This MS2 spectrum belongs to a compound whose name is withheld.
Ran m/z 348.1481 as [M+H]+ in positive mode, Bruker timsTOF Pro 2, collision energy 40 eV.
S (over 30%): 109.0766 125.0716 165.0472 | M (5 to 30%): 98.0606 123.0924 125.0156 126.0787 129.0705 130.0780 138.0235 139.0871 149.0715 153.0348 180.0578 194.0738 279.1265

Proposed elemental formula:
C18H22ClN3O2
Best-matching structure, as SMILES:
Cc1nn(C)c(C)c1OCC(=O)N1CCC(c2ccc(Cl)cc2)C1
